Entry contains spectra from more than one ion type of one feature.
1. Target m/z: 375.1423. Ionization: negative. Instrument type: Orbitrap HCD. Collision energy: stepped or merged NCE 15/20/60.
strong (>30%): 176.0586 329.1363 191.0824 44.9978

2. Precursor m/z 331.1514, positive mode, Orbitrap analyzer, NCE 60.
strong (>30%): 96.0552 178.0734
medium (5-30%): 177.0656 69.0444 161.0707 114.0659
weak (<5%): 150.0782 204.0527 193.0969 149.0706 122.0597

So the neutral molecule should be 330.1441 from 375.1423 as [M+HCOO]-; 330.1441 from 331.1514 as [M+H]+.
FORMULA: C15H18N6O3
FRAGMENTS: from the [M+H]+ precursor, 177.0656 C9H9N2O2+, 161.0707 C9H9N2O+, 96.0552 C4H6N3+
SMILES: COc1cc2c(cc1NC(=O)NCc1cnn(C)n1)NC(=O)CC2
